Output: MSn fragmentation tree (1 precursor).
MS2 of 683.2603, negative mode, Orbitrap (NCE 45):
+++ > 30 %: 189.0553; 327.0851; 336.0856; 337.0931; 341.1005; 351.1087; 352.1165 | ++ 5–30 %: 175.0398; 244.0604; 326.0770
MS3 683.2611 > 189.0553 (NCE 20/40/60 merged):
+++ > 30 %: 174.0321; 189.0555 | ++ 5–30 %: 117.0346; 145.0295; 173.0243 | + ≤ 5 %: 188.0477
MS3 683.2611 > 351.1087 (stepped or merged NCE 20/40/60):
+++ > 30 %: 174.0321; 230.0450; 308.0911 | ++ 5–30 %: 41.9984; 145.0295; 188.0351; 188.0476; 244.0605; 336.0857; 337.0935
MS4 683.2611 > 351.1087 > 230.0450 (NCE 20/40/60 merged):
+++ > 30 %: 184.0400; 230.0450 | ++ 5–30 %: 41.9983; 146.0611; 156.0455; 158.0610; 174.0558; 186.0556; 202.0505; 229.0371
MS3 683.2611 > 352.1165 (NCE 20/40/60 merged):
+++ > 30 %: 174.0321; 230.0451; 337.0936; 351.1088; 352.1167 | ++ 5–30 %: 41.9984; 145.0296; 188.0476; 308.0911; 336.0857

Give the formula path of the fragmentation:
C38H39N2O10- -(C27H30N2O7)-> C11H9O3-
{"adduct": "[M-H]-", "formula": "C38H40N2O10", "class": "Aryltetralin lignans", "smiles": "COc1cc(C2c3c(cc(OC)c(O)c3OC)C=C(C(=O)NCCc3ccc(O)cc3)C2C(=O)NCCc2ccc(O)cc2)cc(OC)c1O", "name": "C38H40N2O10", "reported_from": "Monascus pilosus, Litsea hypophaea"}
